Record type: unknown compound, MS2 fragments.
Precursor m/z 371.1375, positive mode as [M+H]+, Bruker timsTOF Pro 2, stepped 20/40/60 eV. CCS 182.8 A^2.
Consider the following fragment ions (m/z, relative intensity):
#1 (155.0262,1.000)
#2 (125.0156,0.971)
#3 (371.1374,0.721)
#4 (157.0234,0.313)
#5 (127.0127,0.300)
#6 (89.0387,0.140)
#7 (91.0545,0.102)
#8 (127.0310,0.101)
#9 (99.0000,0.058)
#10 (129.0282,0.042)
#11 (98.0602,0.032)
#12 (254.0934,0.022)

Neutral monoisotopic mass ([M+H]+): 371.1375 - 1.0073 = 370.1302 Da
There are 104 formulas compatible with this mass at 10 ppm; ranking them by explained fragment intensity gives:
C16H15FN8O2 +0.1 ppm, 100%
C18H18F4N2O2 -0.6 ppm, 100%
C17H23ClN2O5 +1.8 ppm, 100%
Fragment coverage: C17H23ClN2O5 equals C16H15FN8O2. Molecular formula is C17H23ClN2O5 (+1.8 ppm, RDBE 7).
Main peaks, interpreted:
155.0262 C8H8ClO+, loss of C9H16N2O4
127.0310 C7H8Cl+, loss of C10H16N2O5
125.0156 C7H6Cl+, loss of C10H18N2O5; chlorobenzyl
99.0000 C5H4Cl+, loss of C12H20N2O5
98.0602 C5H8NO+, loss of C12H16ClNO4
91.0545 C7H7+, loss of C10H17ClN2O5; benzyl/tropylium
89.0387 C7H5+, loss of C10H19ClN2O5
Substructure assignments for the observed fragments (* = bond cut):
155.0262 *Cc1cc(Cl)ccc1OC
127.0310 *Cc1cc(Cl)ccc1*
125.0156 *Cc1cc(Cl)ccc1*
The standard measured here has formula C17H23ClN2O5 and structure C1CN(Cc2cc(Cl)ccc2OC)CC(CN(CC(=O)O)C(C)=O)O1.
